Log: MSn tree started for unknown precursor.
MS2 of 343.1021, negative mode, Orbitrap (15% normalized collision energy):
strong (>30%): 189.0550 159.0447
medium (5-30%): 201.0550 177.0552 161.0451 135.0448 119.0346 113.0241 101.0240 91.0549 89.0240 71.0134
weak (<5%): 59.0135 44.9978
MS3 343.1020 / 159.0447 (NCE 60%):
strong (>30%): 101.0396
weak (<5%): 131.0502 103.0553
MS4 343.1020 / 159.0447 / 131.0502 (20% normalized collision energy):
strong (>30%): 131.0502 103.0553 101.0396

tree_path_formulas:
C15H19O9-, minus C5H12O7 gives C10H7O2-, minus CO gives C9H7O-
ADDUCT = [M+HCOO]-
FORMULA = C14H18O7
CLASS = Carbohydrates and carbohydrate conjugates
SMILES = O=C(Cc1ccccc1)OC1C(O)OC(CO)C(O)C1O
